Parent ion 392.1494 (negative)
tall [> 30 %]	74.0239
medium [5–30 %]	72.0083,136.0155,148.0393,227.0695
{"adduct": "[M-H]-", "neutral_mass": "393.1576", "candidate_formulas": "C12H25F2N3O9 (+2.0 ppm), C23H23NO5 (-2.4 ppm), C15H25ClFN5O4 (-3.1 ppm), C19H19N7O3 (+4.4 ppm); 58 CHNOPSFCl formulas within 5 ppm", "formula": "C23H23NO5", "fragments": "227.0695 C14H11O3-; 74.0239 C2H4NO2-; 72.0083 C2H2NO2-", "diagnostic_ions": "74.0239 = glycinate", "class": "Carboxylic acids and derivatives / Amino acids, peptides, and analogues", "smiles": "NC(C(=O)O)C(O)c1ccc(OCc2ccccc2)c(OCc2ccccc2)c1", "instrument": "Orbitrap ID-X", "collision_energy": "30% (normalized)"}
